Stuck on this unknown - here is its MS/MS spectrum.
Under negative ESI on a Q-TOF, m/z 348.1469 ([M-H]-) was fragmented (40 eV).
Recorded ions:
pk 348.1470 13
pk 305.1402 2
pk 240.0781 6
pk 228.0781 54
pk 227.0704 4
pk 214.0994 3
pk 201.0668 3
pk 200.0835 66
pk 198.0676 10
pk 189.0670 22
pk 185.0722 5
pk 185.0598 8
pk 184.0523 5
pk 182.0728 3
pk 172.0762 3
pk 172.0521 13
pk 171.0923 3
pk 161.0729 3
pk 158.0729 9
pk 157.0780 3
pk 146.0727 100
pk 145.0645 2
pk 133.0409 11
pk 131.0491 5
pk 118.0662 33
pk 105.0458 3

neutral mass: 349.1539
formula: C19H19N5O2
rdbe: 13
groups: amide; lactam; benzene ring; pyridine; pyrazole
smiles: Cc1n[nH]c2cc(NC(=O)C3CC(=O)N(Cc4ccccn4)C3)ccc12
